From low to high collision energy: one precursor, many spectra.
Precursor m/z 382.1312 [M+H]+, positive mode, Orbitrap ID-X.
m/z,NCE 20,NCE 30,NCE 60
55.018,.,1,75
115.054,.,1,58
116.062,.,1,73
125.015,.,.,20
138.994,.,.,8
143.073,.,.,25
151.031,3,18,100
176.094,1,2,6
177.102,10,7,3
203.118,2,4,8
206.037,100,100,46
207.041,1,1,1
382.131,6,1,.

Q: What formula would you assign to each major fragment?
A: 206.037 C11H9ClNO+; 143.073 C10H9N+; 125.015 C7H6Cl+; 116.062 C9H8+; 115.054 C9H7+; 55.018 C3H3O+
Q: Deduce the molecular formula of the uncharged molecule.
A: C21H20ClN3O2
Q: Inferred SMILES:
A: CC(Nc1ccc2c(c1)CCCC(=O)N2)c1ncc(-c2ccc(Cl)cc2)o1
